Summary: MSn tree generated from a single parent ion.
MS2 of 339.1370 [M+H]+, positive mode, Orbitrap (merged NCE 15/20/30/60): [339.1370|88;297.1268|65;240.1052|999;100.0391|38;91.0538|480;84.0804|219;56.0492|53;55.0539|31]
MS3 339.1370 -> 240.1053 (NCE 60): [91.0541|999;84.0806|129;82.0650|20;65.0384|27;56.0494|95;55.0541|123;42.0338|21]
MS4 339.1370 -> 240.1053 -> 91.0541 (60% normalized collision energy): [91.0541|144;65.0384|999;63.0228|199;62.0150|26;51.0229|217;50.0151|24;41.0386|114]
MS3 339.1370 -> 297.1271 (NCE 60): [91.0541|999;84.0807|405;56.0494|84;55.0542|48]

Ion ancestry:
C16H23N2O4S+ -(C4H5NO2)-> C12H18NO2S+ -(C5H11NO2S)-> C7H7+
C16H23N2O4S+ -(C2H2O)-> C14H21N2O3S+
{"formula": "C16H22N2O4S", "smiles": "CC(=O)NCC(=O)N1CCC(S(=O)(=O)Cc2ccccc2)CC1"}
